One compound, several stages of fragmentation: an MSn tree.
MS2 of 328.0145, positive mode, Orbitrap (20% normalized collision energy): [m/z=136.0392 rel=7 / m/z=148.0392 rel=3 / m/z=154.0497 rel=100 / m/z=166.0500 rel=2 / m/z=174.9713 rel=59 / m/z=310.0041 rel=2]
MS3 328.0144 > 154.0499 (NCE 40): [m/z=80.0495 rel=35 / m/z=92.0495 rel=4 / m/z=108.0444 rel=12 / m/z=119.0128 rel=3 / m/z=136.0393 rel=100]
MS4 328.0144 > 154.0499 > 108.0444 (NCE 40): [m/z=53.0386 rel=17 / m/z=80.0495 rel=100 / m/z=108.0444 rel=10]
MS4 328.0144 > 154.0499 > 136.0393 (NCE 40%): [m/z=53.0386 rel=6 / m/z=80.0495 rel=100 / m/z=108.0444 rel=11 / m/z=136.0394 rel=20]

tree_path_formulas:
C14H12Cl2NO4+ -(C7H4Cl2O)-> C7H8NO3+ -(CH2O2)-> C6H6NO+
C14H12Cl2NO4+ -(C7H4Cl2O)-> C7H8NO3+ -(H2O)-> C7H6NO2+
ADDUCT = [M+H]+
FORMULA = C14H11Cl2NO4
SMILES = c1(O)cc(NCc2cc(Cl)cc(Cl)c2O)ccc1C(=O)O
